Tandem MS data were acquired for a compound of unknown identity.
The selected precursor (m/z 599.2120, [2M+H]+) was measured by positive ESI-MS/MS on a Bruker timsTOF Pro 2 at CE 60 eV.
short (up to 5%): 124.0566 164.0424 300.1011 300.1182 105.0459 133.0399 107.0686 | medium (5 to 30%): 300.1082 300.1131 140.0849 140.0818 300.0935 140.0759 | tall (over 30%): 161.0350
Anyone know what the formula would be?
C14H13N5O3
Structure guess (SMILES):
N1CC(c2noc(-c3cccc4[nH]c(=O)[nH]c34)n2)CCC1=O
